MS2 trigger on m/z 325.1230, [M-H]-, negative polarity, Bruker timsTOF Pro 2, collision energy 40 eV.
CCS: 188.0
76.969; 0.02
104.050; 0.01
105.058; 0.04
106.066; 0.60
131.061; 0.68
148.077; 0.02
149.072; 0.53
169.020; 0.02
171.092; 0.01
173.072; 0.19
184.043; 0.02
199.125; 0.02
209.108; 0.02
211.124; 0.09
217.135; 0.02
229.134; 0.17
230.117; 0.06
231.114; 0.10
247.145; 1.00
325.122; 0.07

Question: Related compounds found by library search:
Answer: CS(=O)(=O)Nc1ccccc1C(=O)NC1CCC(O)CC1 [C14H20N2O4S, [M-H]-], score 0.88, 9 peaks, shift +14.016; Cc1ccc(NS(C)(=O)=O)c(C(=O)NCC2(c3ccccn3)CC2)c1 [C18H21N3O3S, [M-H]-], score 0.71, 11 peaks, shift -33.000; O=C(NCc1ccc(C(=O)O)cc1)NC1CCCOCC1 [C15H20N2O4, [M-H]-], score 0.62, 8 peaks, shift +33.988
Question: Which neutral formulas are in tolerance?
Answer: C15H22N2O4S (+0.8 ppm), C18H19ClN4 (+1.4 ppm), C13H24F2N2OS2 (+1.4 ppm), C17H24Cl2N2 (-4.2 ppm), C12H24Cl2N4O2 (+8.1 ppm); 53 CHNOPSFCl formulas within 10 ppm
Question: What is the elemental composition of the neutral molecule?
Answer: C15H22N2O4S
Question: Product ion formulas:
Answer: 247.145 C14H19N2O2-; 231.114 C13H15N2O2-; 229.134 C14H17N2O-; 211.124 C14H15N2-; 173.072 C10H9N2O-; 149.072 C8H9N2O-; 131.061 C8H7N2-; 106.066 C7H8N-
Question: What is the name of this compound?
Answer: 2-methanesulfonamido-5-methyl-N-[1-(oxolan-2-yl)ethyl]benzamide
Question: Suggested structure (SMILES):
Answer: N(C(=O)c1cc(C)ccc1NS(C)(=O)=O)C(C)C1CCCO1
